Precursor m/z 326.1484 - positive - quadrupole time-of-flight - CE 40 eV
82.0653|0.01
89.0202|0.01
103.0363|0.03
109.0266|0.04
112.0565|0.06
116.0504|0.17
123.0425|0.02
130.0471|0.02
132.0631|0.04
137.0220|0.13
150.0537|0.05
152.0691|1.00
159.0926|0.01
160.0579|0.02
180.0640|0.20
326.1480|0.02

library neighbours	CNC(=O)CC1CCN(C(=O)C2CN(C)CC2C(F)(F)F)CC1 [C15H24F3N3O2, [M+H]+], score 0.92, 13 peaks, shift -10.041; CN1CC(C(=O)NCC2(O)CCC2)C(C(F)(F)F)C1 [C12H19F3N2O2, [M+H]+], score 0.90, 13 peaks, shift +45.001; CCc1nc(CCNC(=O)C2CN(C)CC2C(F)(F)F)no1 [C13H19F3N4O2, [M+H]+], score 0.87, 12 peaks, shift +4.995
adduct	[M+H]+
formula	C16H18F3N3O
groups	amide; tertiary amine; nitrile; benzene ring; pyrrolidine; trifluoromethyl
name	(3S,4S)-N-[(3-cyanophenyl)methyl]-N,1-dimethyl-4-(trifluoromethyl)pyrrolidine-3-carboxamide
smiles	c1ccc(C#N)cc1CN(C)C(=O)C1CN(C)CC1C(F)(F)F
